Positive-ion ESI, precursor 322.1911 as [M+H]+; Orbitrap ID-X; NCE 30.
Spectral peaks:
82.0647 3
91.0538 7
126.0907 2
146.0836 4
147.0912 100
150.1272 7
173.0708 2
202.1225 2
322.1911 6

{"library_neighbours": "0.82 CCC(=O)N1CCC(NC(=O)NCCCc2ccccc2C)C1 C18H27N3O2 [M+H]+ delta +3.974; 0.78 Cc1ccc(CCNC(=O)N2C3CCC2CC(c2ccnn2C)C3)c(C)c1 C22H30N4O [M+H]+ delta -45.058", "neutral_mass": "321.1841", "formula": "C20H23N3O", "fragments": "150.1272 C10H16N+; 147.0912 C9H11N2+; 146.0836 C9H10N2+; 91.0538 C7H7+; 82.0647 C5H8N+", "smiles": "CC(CCc1ccccc1)NC(=O)Nc1cn(C)c2ccccc12"}
